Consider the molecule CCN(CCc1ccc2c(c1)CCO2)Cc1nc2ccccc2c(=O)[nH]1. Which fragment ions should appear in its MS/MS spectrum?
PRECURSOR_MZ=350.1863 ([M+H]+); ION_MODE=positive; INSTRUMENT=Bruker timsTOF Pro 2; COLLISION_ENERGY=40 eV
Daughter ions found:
Intense, > 30 %: m/z 147.081 [C10H11O+]
Moderate, 5–30 %: m/z 91.054 [C7H7+],119.086 [C9H11+]
Faint, ≤ 5 %: m/z 107.049 [C7H7O+],132.057,204.139 [C13H18NO+]
CCS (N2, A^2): 178.1
